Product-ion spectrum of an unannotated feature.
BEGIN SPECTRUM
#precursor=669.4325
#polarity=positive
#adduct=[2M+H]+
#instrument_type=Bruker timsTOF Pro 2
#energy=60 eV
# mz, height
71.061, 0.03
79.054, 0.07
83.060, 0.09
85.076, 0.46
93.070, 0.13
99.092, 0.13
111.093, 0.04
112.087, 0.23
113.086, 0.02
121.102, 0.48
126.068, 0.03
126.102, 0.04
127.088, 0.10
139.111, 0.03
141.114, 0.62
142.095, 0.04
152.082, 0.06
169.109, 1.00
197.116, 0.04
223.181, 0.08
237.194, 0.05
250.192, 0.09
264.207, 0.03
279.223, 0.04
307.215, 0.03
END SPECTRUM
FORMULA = C16H26N6O2
SMILES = O=C(CCC1CCCCC1)N1CCN(C(=O)Cn2cnnn2)CC1
